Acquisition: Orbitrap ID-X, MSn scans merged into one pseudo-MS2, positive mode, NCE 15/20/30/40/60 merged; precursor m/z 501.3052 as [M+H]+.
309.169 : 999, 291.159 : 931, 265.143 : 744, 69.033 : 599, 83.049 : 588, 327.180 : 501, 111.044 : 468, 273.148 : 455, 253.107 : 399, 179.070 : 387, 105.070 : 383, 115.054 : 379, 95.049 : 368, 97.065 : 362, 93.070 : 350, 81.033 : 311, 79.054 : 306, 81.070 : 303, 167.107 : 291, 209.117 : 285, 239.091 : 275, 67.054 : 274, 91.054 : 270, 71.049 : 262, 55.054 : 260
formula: C26H44O9
class: Lipids and lipid-like molecules > Fatty Acyls > Fatty acids and conjugates
np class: Polyketides > Linear polyketides > Open-chain polyketides
groups: carboxylic acid, ester, alcohol, epoxide, long alkyl chain
smiles: CC(=CC(=O)OCCCCCCCCC(=O)O)CC1OCC(CC2OC2C(C)C(C)O)C(O)C1O
name: Mupirocin
